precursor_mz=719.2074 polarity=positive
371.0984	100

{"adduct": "[2M+Na]+", "neutral_mass": "348.1086", "formula": "C18H15F3N2O2", "instrument": "Bruker timsTOF Pro 2", "collision_energy": "40 eV", "ccs": "245.8"}
